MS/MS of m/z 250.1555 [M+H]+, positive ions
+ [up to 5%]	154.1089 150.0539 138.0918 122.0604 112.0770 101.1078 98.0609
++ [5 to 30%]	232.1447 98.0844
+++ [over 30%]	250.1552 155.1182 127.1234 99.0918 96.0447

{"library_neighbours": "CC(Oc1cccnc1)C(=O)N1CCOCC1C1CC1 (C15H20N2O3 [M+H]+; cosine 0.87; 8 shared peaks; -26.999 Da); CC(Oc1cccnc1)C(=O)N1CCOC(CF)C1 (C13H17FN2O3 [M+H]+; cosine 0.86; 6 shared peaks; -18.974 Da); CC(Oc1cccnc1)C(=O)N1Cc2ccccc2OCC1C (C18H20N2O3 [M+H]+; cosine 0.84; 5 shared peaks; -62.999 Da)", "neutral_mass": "249.1477", "formula": "C13H19N3O2", "fragments": "155.1182 C8H15N2O+; 99.0918 C5H11N2+; 96.0447 C5H6NO+", "rdbe": "6", "smiles": "CC(Oc1cccnc1)C(=O)N1CCNCC1C", "instrument": "Bruker timsTOF Pro 2", "collision_energy": "20 eV", "ccs": "160.5"}
